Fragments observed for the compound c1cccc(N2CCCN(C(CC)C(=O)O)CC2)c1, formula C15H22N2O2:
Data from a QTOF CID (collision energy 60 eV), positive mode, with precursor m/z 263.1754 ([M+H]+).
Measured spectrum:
77.0391 / 0.85; 79.0548 / 0.18; 84.0817 / 0.10; 86.0971 / 0.12; 91.0550 / 0.24; 103.0546 / 0.14; 104.0508 / 0.39; 106.0658 / 1.00; 117.0581 / 0.09; 118.0657 / 0.42; 119.0734 / 0.20; 120.0814 / 0.59; 130.0667 / 0.09; 131.0735 / 0.08; 132.0810 / 0.09; 134.0976 / 0.24; 144.0816 / 0.07; 146.0971 / 0.09
